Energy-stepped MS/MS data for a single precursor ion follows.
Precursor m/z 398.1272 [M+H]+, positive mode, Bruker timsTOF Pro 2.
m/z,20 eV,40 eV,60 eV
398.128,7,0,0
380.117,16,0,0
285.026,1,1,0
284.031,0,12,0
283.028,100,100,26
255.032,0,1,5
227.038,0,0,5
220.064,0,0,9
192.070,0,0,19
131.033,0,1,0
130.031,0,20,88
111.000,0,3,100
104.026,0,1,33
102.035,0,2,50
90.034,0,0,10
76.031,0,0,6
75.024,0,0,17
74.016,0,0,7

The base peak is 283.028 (C15H8ClN2O2+) when the collision energy is low and 111.000 (C6H4Cl+) when it is high.
1. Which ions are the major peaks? 380.117 C21H19ClN3O2+, 283.028 C15H8ClN2O2+, 130.031 C8H4NO+, 111.000 C6H4Cl+, 102.035 C7H4N+, 90.034 C6H4N+, 75.024 C6H3+
2. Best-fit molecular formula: C21H20ClN3O3
3. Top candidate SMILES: CC1(O)CCCN(C(=O)c2ccccc2-c2nc(-c3cccc(Cl)c3)no2)C1
